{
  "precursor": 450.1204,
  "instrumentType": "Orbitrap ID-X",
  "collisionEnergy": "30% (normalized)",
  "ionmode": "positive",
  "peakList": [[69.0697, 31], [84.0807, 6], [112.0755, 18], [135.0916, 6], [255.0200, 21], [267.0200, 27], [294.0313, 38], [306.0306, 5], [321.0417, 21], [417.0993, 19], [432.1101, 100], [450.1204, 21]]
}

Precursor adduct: [M+H]+
Monoisotopic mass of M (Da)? 449.1134
What's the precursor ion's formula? C19H22Cl2N7O2+
Which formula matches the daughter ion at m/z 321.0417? C13H11Cl2N6+
What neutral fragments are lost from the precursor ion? H2O (water) to 432.1101
Proposed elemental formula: C19H21Cl2N7O2
Write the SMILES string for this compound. O=C(CCCCCn1cc(Nc2ncc(Cl)c(Nc3ccc(Cl)cc3)n2)cn1)NO
Compound: JAK/HDAC-IN-1
